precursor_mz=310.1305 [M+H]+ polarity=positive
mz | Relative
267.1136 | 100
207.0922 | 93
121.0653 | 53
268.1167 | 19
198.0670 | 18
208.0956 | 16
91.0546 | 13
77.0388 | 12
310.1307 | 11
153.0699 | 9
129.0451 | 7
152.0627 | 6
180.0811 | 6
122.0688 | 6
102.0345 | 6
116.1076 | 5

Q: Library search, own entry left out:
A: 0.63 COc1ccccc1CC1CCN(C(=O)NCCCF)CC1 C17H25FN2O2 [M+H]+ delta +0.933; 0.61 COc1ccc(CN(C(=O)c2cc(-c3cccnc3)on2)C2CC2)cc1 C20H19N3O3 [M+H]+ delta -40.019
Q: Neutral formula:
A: C16H15N5O2
Q: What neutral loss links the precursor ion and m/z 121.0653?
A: C8H7N5O
Q: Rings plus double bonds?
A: 12
Q: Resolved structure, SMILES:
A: c1(C(OC)C(=O)Nc2ccc(-c3nnn[nH]3)cc2)ccccc1
Q: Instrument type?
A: Bruker timsTOF Pro 2
Q: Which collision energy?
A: stepped 20/40/60 eV
Q: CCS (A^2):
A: 183.7
